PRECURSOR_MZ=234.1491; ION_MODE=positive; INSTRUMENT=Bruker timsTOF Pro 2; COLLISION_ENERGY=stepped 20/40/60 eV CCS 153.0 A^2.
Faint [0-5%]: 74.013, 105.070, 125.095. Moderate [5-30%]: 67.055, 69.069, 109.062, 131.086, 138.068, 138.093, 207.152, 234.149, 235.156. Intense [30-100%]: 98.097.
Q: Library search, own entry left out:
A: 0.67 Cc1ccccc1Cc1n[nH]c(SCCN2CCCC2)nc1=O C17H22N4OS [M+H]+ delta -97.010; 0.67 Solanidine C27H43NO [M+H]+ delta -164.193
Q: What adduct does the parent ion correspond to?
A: [M+H-CH3OH]+
Q: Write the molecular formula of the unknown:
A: C15H23NO3
Q: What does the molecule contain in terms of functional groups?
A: ester, amide, methoxy
Q: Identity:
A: methyl 2-[2-(cyclopent-2-en-1-yl)-N-cyclopentylacetamido]acetate
Q: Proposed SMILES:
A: COC(=O)CN(C(=O)CC1C=CCC1)C1CCCC1
